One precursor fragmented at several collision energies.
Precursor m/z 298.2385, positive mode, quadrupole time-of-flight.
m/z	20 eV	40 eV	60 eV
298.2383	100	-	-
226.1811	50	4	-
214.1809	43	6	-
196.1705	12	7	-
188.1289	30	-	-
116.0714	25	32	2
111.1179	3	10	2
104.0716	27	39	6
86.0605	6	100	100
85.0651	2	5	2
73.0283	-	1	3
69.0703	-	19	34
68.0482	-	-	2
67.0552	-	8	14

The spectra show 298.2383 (C17H32NO3+) as the strongest signal at low energy, with 86.0605 (C4H8NO+) taking its place at high energy.
adduct: [M+H]+
fragments: 226.1811 C13H24NO2+, 214.1809 C12H24NO2+, 196.1705 C12H22NO+, 188.1289 C9H18NO3+, 116.0714 C5H10NO2+, 104.0716 C4H10NO2+, 86.0605 C4H8NO+, 69.0703 C5H9+
formula: C17H31NO3
smiles: CC1CCCC(C)C1N(C)C(=O)CCOC1CCOCC1
